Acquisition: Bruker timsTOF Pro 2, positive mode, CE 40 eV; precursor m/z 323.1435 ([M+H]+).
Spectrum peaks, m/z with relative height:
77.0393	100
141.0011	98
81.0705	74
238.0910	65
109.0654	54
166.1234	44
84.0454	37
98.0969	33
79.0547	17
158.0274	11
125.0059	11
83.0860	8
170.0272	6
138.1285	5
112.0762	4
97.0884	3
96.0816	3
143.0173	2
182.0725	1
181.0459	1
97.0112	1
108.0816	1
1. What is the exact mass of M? 322.1351
2. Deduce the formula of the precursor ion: C16H23N2O3S+
3. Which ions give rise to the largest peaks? 238.0910 C12H16NO2S+; 141.0011 C6H5O2S+; 109.0654 C7H9O+; 81.0705 C6H9+; 77.0393 C6H5+
4. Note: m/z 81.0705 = C6H9+
5. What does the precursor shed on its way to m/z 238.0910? C4H7NO
6. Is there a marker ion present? 77.0393 = phenyl
7. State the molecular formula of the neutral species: C16H22N2O3S
8. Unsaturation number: 7
9. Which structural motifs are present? amide; sulfonamide; benzene ring
10. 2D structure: C=CCNC(=O)C1(NS(=O)(=O)c2ccccc2)CCCCC1
11. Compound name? 1-benzenesulfonamido-N-(prop-2-en-1-yl)cyclohexane-1-carboxamide
